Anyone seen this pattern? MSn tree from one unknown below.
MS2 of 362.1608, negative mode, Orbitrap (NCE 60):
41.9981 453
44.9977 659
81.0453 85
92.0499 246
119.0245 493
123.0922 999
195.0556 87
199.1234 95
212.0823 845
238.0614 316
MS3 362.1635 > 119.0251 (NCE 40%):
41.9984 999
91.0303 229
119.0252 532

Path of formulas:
C20H20N5O2- -(C14H17N3O)-> C6H3N2O-
{"adduct": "[M-H]-", "formula": "C20H21N5O2", "smiles": "CC(C)(C)c1cc(C(=O)Nc2cccc(C(=O)Nc3ccncc3)c2)n[nH]1"}
